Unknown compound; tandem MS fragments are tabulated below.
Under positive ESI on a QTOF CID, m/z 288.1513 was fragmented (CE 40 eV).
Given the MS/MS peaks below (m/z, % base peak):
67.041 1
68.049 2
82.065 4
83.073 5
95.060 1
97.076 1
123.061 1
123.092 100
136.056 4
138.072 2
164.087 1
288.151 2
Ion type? [M+H]+. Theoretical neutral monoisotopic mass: 287.1434. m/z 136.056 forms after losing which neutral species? C8H12N2O. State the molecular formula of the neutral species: C16H18FN3O. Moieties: amide, benzene ring, pyrazole, aryl fluoride. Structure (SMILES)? Cc1n[nH]c(C)c1C(C)C(=O)N1Cc2cccc(F)c2C1.
